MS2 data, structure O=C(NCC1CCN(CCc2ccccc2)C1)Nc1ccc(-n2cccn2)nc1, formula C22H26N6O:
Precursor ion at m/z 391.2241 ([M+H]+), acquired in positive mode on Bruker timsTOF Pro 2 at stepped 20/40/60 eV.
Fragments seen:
picco 103.0553 int. 2
picco 105.0708 int. 19
picco 117.0585 int. 7
picco 119.0248 int. 4
picco 158.0483 int. 3
picco 159.0574 int. 2
picco 160.0521 int. 3
picco 161.0832 int. 2
picco 187.0621 int. 100
picco 188.1443 int. 6
picco 205.1707 int. 28
picco 231.1502 int. 8
picco 391.2248 int. 50
CCS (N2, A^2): 201.6
